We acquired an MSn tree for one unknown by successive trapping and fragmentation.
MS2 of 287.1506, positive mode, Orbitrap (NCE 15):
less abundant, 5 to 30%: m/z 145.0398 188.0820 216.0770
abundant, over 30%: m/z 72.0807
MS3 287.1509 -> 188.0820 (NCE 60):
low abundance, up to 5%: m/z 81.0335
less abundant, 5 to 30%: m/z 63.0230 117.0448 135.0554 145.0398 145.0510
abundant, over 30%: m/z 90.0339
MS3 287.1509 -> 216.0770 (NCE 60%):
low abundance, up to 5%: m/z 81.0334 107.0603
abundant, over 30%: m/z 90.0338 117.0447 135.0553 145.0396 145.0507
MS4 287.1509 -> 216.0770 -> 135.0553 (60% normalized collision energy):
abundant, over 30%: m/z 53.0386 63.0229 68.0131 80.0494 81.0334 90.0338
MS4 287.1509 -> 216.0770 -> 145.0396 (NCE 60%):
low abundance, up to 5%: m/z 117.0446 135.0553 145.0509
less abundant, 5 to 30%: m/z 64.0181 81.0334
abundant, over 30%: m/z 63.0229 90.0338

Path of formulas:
C15H19N4O2+ -(C5H9NO)-> C10H10N3O+
C15H19N4O2+ -(C4H9N)-> C11H10N3O2+ -(C4H3NO)-> C7H7N2O+
C15H19N4O2+ -(C4H9N)-> C11H10N3O2+ -(C3H5NO)-> C8H5N2O+
What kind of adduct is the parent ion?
[M+H]+
Deduce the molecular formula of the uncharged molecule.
C15H18N4O2
Annotated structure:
CC(NC(=O)c1ccc2cn[nH]c2c1)C(=O)N1CCCC1
What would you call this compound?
N-[1-oxo-1-(pyrrolidin-1-yl)propan-2-yl]-1H-indazole-6-carboxamide
